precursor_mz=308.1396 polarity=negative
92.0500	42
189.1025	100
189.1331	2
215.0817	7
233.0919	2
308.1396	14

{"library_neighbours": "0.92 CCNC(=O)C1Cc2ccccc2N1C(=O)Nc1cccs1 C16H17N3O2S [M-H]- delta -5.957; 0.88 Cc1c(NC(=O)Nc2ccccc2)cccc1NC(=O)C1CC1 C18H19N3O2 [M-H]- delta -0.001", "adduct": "[M-H]-", "formula": "C18H19N3O2", "fragments": "215.0817 C12H11N2O2-; 189.1025 C11H13N2O-; 92.0500 C6H6N-", "groups": "lactam; urea; benzene ring", "smiles": "Cc1ccc(NC(=O)Nc2ccccc2)cc1N1CCCC1=O", "instrument": "Orbitrap ID-X", "collision_energy": "15% (normalized)"}
